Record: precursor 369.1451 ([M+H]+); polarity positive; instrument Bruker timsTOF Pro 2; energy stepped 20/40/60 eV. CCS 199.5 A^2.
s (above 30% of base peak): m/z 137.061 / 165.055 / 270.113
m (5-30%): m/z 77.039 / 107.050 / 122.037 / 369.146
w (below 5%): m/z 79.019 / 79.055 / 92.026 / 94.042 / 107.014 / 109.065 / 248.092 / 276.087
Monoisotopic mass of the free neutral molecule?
368.1372
Elemental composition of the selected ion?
C20H21N2O5+
What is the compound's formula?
C20H20N2O5
What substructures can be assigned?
amide; imide; methoxy; benzene ring
Resolved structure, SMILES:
N1(Cc2ccc(NC(=O)c3cc(OC)cc(OC)c3)cc2)C(=O)CCC1=O
